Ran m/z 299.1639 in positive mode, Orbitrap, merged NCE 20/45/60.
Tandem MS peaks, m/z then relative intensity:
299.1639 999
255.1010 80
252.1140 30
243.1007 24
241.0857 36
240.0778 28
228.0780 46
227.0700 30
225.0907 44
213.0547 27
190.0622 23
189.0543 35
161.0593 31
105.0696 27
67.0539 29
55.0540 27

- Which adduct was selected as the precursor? [M+H-H2O]+
- Major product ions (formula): 255.1010 C16H15O3+, 241.0857 C15H13O3+, 228.0780 C14H12O3+, 225.0907 C15H13O2+, 189.0543 C11H9O3+
- Molecular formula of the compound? C19H24O4
- Double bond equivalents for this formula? 8
- Which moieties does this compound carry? ketone; aldehyde; phenol; benzene ring
- Identify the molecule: 6-[(3E,5E,7S)-5,7-dimethyl-2-oxonona-3,5-dienyl]-2,4-dihydroxy-3-methylbenzaldehyde
- Elucidated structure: CCC(C)C=C(C)C=CC(=O)Cc1cc(O)c(C)c(O)c1C=O
- Isolated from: Penicillium sclerotiorum, Aspergillus nidulans
